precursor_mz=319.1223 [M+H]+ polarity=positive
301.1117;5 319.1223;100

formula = C15H18N4O2S
precursor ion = C15H19N4O2S+
fragments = 301.1117 C15H17N4OS+
smiles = Cc1cc(N2CCOCC2)nc(CNC(=O)c2cccs2)n1
instrument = Orbitrap ID-X
collision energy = NCE 20
